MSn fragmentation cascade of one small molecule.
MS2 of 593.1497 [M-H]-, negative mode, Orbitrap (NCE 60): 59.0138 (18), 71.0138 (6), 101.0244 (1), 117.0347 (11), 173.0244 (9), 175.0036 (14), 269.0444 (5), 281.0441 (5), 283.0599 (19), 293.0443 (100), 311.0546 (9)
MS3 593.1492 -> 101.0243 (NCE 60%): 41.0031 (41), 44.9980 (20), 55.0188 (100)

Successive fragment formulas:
C27H29O15- -(C23H24O12)-> C4H5O3-
FORMULA	C27H30O15
CLASS	Flavonoid glycosides
SMILES	O=c1cc(-c2ccc(O)cc2)oc2c(C3OC(CO)C(O)C(O)C3OC3OC(CO)C(O)C(O)C3O)c(O)cc(O)c12
REPORTED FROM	Cannabis sativa, Trollius ledebouri, Adonis aleppica
